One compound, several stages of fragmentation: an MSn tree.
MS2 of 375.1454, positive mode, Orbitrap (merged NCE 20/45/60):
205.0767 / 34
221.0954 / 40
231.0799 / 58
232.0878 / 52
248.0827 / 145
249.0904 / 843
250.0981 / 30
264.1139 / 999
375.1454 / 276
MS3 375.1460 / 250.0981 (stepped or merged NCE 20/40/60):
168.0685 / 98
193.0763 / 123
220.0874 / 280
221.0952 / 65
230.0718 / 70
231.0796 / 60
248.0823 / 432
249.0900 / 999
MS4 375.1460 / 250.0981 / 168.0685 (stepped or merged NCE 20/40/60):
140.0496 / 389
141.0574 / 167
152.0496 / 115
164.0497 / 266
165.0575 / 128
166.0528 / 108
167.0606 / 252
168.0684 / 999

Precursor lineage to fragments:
C21H19N4O3+, minus C6H7NO2 gives C15H12N3O+, minus C4H4NO gives C11H8N2+
- What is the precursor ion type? [M+H]+
- what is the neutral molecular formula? C21H18N4O3
- Which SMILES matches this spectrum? COc1ccc2c(n1)c(CCNC(=O)c1ccco1)c1n2Cc2cccnc2-1
- Compound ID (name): nmdpef
